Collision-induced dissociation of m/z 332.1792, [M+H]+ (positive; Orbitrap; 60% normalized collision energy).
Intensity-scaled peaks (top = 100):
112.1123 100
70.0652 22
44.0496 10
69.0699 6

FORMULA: C18H25N3OS
SMILES: CC1CCN(CC(=O)Nc2sc3c(c2C#N)C(C)CCC3)CC1
NAME: N-(3-cyano-4-methyl-4,5,6,7-tetrahydro-1-benzothien-2-yl)-2-(4-methyl-1-piperidinyl)acetamide
